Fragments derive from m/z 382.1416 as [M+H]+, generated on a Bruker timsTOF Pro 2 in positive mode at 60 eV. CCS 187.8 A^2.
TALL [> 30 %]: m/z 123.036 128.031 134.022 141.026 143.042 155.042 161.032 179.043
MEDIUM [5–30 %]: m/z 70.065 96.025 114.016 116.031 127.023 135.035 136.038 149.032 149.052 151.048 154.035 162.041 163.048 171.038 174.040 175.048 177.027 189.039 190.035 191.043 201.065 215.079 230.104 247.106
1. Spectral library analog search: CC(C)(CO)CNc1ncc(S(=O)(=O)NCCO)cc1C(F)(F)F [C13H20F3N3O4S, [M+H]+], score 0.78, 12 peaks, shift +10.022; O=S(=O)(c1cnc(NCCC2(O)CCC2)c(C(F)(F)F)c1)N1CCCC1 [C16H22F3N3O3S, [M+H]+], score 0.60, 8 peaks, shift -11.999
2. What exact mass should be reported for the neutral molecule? 381.1334
3. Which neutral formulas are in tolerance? C9H22ClF2N7O5 (+1.1 ppm), C15H22F3N3O3S (+2.4 ppm), C15H25F2N3O2S2 (-3.4 ppm), C17H20F5NO3 (-5.3 ppm), C18H21F2N3O2S (+5.4 ppm); 110 CHNOPSFCl formulas within 10 ppm
4. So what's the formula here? C15H22F3N3O3S
5. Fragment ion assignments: 247.106 C11H14F3N2O+; 163.048 C6H6F3N2+; 161.032 C6H4F3N2+; 141.026 C6H3F2N2+; 70.065 C4H8N+
6. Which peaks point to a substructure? 70.065 = pyrrolinium (proline/pyrrolidine immonium)
7. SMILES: CC(C)(CO)CNc1ncc(S(=O)(=O)N2CCCC2)cc1C(F)(F)F
